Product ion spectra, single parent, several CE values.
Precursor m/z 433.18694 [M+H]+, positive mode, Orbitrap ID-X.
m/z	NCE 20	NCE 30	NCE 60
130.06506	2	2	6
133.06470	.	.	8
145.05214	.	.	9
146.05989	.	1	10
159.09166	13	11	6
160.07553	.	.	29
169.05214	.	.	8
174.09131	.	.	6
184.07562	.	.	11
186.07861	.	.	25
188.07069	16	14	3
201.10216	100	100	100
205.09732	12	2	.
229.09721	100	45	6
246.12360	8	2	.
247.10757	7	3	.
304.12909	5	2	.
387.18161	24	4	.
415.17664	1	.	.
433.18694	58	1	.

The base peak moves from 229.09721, C13H13N2O2+, at the lowest energy to 201.10216, C12H13N2O+, at the highest.
- Which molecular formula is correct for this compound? C24H24N4O4
- Into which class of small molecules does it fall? Carboxylic acids and derivatives
- What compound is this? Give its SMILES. C(=O)(O)C(Cc1c[nH]c2ccccc12)NC(=O)Cc1c(-c2ccc(OC)cc2)n[nH]c1C
